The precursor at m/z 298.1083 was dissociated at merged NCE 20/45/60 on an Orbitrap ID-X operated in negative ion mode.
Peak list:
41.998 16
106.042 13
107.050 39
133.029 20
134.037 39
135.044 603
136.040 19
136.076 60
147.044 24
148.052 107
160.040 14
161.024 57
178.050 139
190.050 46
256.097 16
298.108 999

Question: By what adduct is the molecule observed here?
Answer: [M-H]-
Question: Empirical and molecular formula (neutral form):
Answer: C17H17NO4
Question: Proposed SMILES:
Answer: O=C(C=Cc1ccc(O)c(O)c1)NCCc1ccc(O)cc1
Question: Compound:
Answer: n-trans-caffeoyltyramine
